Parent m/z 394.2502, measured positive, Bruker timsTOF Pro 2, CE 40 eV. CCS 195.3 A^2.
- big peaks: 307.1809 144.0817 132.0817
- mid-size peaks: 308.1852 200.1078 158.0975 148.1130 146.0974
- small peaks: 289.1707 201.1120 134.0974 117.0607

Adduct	[M+H]+
Formula	C24H31N3O2
Groups	lactam, tertiary amine, aniline nitrogen, benzene ring, morpholine
Name	3-({2-[(morpholin-4-yl)methyl]phenyl}amino)-1-(2,4,6-trimethylphenyl)pyrrolidin-2-one
Smiles	Cc1cc(C)c(N2CCC(Nc3ccccc3CN3CCOCC3)C2=O)c(C)c1
